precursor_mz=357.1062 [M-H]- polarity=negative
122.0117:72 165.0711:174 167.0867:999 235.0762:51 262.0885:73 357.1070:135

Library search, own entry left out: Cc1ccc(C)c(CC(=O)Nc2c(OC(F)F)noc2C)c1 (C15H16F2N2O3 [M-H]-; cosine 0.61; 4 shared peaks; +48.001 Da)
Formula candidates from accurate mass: C14H28ClO4PS (+0.1 ppm), C19H16F2N2O3 (+1.6 ppm), C11H23N2O9P (-1.8 ppm), C22H15FN2O2 (+4.8 ppm), C11H17F3N4O6 (+9.7 ppm); 102 CHNOPSFCl formulas within 10 ppm
Formula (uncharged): C19H16F2N2O3
What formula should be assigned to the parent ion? C19H15F2N2O3-
Which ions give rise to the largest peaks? 167.0867 C13H11-; 165.0711 C13H9-; 122.0117 C5H2N2O2-
Neutral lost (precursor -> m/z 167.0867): C6H4F2N2O3
Functional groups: amide; benzene ring
What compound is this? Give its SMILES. Cc1onc(OC(F)F)c1NC(=O)C(c1ccccc1)c1ccccc1
Instrument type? Bruker timsTOF Pro 2
CE: stepped 20/40/60 eV
Collision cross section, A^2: 180.8
